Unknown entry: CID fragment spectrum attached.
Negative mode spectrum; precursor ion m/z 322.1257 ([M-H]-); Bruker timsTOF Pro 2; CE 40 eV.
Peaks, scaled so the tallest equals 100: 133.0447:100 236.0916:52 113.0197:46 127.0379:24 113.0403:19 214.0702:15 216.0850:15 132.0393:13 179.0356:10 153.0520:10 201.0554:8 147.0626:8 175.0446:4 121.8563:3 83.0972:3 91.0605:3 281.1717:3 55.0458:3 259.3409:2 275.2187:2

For [M-H]- the neutral molecule weighs 322.1257 + 1.0073 = 323.1330.
Mass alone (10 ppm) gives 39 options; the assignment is C17H19F2NO3, error -1.0 ppm, RDBE 8.
Subformula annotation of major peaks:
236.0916 C13H12F2NO-, loss of C4H6O2
153.0520 C9H7F2-, loss of C8H11NO3
133.0447 C9H6F-, loss of C8H12FNO3
127.0379 C7H5F2-, loss of C10H13NO3
113.0197 C6H3F2-, loss of C11H15NO3
Our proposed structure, CC(CN(C(=O)C1CC1c1cccc(F)c1F)C1CC1)C(=O)O, matches the formula C17H19F2NO3.
